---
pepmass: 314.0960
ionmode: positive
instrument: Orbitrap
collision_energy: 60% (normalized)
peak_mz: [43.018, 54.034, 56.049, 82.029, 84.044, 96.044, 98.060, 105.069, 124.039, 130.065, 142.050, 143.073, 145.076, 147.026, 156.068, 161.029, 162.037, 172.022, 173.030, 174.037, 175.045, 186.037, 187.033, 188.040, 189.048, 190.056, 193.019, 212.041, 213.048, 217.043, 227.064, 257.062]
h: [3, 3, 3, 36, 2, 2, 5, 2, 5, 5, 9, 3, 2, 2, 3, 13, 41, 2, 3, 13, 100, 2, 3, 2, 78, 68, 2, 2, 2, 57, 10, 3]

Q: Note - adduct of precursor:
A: [M+H]+
Q: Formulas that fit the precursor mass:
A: C16H15N3O2S (+0.7 ppm), C11H18F2NO5P (-1.1 ppm), C8H19N5O4S2 (+2.8 ppm), C11H10F3N7O (-3.7 ppm); 25 CHNOPSFCl formulas within 5 ppm
Q: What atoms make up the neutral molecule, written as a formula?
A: C16H15N3O2S
Q: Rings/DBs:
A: 11
Q: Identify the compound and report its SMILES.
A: Cc1noc(C)c1C(=O)NCc1ccnc(-c2cccs2)c1
